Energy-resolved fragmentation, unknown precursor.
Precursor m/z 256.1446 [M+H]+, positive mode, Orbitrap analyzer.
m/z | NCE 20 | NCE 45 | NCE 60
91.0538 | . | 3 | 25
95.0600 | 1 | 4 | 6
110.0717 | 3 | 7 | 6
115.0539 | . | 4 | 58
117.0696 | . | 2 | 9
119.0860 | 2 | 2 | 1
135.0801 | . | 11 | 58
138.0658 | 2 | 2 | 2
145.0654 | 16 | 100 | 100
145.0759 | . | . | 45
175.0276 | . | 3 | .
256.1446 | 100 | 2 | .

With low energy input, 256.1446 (C15H18N3O+) is the prominent product ion; with high energy input, 145.0654 (C10H9O+) is.
FORMULA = C15H17N3O
SMILES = Cc1n[nH]c(C)c1NC(=O)c1ccc2c(c1)CCC2
